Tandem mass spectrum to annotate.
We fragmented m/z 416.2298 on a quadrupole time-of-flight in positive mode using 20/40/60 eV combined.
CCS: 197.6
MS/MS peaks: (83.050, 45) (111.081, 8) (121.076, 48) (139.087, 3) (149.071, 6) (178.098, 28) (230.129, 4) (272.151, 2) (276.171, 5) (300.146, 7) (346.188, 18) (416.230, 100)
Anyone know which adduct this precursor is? [M+H]+. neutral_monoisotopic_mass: 415.2220. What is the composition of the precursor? C21H30N5O4+. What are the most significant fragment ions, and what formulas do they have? 178.098 C9H12N3O+, 121.076 C7H9N2+, 83.050 C5H7O+. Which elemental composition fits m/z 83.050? C5H7O+. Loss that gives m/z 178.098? C12H18N2O3. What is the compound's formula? C21H29N5O4. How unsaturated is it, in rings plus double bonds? 10. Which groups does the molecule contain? amide; pyridine; piperidine. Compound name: 2-(4-ethoxy-4-{3-[(2R)-oxolan-2-yl]-1,2,4-oxadiazol-5-yl}piperidine-1-carbonyl)-N,N-dimethylpyridin-4-amine. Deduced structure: CCOC1(c2nc(C3CCCO3)no2)CCN(C(=O)c2cc(N(C)C)ccn2)CC1.
